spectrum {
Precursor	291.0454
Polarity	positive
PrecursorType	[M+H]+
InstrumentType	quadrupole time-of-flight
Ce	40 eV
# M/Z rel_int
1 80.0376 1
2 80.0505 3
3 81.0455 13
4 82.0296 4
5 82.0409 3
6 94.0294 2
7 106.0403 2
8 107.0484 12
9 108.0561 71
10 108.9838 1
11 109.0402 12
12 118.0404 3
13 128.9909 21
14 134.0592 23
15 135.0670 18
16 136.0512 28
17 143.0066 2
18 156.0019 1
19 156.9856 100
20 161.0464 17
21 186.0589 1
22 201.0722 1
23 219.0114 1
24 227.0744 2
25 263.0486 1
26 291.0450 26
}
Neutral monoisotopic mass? 290.0371. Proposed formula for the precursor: C13H9ClFN4O+. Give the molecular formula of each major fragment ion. 161.0464 C7H5N4O+; 156.9856 C7H3ClFO+; 135.0670 C6H7N4+; 128.9909 C6H3ClF+; 118.0404 C6H4N3+. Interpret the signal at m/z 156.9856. C7H3ClFO+. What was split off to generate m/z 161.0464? C6H4ClF. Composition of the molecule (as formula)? C13H8ClFN4O. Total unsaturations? 11. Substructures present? amide, benzene ring, pyridine, aryl fluoride, aryl chloride. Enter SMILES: O=C(Nc1ccc2nncn2c1)c1ccc(F)c(Cl)c1.
